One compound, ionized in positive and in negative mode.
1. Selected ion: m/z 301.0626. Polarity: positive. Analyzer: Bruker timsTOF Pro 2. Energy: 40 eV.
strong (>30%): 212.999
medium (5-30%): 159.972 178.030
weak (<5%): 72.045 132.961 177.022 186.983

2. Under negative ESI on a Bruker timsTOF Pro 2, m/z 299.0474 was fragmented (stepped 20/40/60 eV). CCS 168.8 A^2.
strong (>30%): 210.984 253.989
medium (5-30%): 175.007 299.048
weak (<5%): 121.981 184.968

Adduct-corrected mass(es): 300.0553 from 301.0626 as [M+H]+; 300.0547 from 299.0474 as [M-H]-.
formula: C12H14Cl2N4O
fragments: from the [M+H]+ precursor, 212.999 C9H7Cl2N2+
smiles: CC(NC(=O)N(C)C)c1nc2cc(Cl)c(Cl)cc2[nH]1
name: 1-[1-(5,6-dichloro-1H-1,3-benzodiazol-2-yl)ethyl]-3,3-dimethylurea
